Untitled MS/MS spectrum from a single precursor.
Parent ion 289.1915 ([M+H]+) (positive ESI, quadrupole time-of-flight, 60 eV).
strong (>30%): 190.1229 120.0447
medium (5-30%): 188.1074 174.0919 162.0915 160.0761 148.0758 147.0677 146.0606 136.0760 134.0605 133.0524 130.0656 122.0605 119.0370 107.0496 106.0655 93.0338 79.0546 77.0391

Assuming [M+H]+, what neutral mass results? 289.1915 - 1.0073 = 288.1842 Da.
Filtering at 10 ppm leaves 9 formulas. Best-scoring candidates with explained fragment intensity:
C10H24N8S -0.8 ppm, 12%
C17H24N2O2 +1.5 ppm, 100%
C7H22F2N8O2 +2.9 ppm, 16%
C12H25ClN6 +4.5 ppm, 84%
C10H21FN8O +6.9 ppm, 51%
Consensus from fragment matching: C17H24N2O2 (+1.5 ppm error, RDBE 7).
Reading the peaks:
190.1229 C12H16NO+, loss of C5H9NO
160.0761 C10H10NO+, loss of C7H15NO
146.0606 C9H8NO+, loss of C8H17NO
136.0760 C8H10NO+, loss of C9H15NO
134.0605 C8H8NO+, loss of C9H17NO
122.0605 C7H8NO+, loss of C10H17NO
120.0447 C7H6NO+, loss of C10H19NO
107.0496 C7H7O+, loss of C10H18N2O
77.0391 C6H5+, loss of C11H20N2O2; phenyl
In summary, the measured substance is CC1CCCN(c2ccccc2OCC(=O)NC2CC2)C1, of composition C17H24N2O2.
